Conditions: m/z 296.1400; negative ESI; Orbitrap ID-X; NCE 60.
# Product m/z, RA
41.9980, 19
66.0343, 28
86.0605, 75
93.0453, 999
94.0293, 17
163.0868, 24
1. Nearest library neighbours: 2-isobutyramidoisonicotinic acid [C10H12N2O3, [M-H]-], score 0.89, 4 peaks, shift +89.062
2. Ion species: [M-H]-
3. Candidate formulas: C17H19N3O2 (-1.5 ppm), C9H21ClFN7O (-2.5 ppm), C12H19F4N3O (+2.9 ppm), C10H19N9S (-3.8 ppm); 11 CHNOPSFCl formulas within 5 ppm
4. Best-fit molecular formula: C17H19N3O2
5. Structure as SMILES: CC(C)C(=O)Nc1cc(C(=O)NCc2ccccc2)ccn1
